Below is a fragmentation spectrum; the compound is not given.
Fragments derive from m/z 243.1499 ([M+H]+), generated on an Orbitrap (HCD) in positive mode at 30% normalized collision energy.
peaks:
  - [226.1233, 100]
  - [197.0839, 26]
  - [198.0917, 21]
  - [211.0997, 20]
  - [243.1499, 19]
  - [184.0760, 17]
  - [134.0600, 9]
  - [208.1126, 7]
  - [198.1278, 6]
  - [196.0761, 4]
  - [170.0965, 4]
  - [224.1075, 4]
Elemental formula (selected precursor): C15H19N2O+
Which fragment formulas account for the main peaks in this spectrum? 226.1233 C15H16NO+; 211.0997 C14H13NO+; 208.1126 C15H14N+; 198.1278 C14H16N+; 198.0917 C13H12NO+; 197.0839 C13H11NO+; 184.0760 C12H10NO+; 134.0600 C8H8NO+
State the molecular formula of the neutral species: C15H18N2O
Likely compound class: Quinolines and derivatives / Quinolones and derivatives
Elucidated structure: C1(C)=CC2Cc3[nH]c(=O)ccc3C(N)(C1)C2=CC
Assigned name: Huperzine A
Documented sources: Huperzia serrata, Phlegmariurus varius and others
